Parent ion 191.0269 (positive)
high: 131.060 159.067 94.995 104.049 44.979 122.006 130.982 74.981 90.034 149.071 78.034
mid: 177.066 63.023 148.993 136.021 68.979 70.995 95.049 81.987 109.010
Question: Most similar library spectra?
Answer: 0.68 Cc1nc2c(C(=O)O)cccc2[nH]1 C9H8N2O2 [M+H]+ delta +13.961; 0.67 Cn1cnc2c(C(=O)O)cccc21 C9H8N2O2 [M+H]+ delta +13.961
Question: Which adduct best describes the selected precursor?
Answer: [M+H-H2O]+
Question: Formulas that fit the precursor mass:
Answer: C8H10ClFO3 (-0.3 ppm), C7H10FO4P (+0.6 ppm), C9H8N2O2S (-2.2 ppm), C7H2F2N6 (-3.4 ppm); 6 CHNOPSFCl formulas within 5 ppm
Question: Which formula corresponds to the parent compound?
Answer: C9H8N2O2S
Question: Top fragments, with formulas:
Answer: 130.982 C7HNS+; 81.987 C4H2S+; 78.034 C5H4N+; 68.979 C3HS+
Question: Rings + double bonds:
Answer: 7
Question: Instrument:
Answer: Orbitrap ID-X
Question: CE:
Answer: 60% (normalized)
